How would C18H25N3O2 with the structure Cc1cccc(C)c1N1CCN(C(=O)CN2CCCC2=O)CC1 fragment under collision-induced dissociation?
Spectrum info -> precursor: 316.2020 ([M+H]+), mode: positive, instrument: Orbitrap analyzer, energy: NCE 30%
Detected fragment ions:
pico 98.060 intens. 100 (C5H8NO+); pico 126.054 intens. 69 (C6H8NO2+); pico 191.154 intens. 37 (C12H19N2+); pico 316.202 intens. 3 (C18H26N3O2+)
